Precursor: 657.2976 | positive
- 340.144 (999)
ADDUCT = [2M+Na]+
NEUTRAL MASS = 317.1540
FORMULA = C17H20FN3O2
INSTRUMENT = Bruker timsTOF Pro 2
COLLISION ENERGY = 20/40/60 eV combined
CCS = 266.5
